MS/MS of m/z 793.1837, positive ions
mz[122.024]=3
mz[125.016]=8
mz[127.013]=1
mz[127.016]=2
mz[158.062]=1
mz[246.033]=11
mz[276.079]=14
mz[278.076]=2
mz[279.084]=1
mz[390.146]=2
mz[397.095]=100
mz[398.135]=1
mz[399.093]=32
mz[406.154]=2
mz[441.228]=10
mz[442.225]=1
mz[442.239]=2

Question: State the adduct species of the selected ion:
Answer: [2M+H]+
Question: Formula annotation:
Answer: C21H17ClN2O4
Question: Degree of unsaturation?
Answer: 14
Question: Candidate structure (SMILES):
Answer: O=C(Nc1cccc2c1OCCO2)c1ccc(=O)n(Cc2ccccc2Cl)c1
Question: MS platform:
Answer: Bruker timsTOF Pro 2
Question: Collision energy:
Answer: stepped 20/40/60 eV
Question: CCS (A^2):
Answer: 279.7
